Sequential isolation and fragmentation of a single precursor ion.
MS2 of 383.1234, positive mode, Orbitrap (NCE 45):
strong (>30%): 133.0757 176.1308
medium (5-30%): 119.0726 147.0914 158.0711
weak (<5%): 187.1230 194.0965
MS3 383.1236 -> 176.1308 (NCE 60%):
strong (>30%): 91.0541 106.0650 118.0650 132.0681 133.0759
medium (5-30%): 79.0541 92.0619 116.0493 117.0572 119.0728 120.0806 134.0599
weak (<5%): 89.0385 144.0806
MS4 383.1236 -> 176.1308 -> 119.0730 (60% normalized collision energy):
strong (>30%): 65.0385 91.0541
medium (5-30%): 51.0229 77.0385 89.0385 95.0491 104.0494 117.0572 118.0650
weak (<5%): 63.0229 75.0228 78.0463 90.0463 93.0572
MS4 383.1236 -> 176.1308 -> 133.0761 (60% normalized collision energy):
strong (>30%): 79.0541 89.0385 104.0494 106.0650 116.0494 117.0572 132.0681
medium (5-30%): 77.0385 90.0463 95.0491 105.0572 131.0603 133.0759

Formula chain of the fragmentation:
C18H21F2N2O3S+ -(C7H5F2O3S)-> C11H16N2+ -(C3H7N)-> C8H9N+
C18H21F2N2O3S+ -(C7H5F2O3S)-> C11H16N2+ -(C3H7)-> C8H9N2+
How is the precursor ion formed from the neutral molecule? [M+H]+. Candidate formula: C18H20F2N2O3S. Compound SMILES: CCCN1Cc2cccc(NS(=O)(=O)c3ccccc3OC(F)F)c2C1.
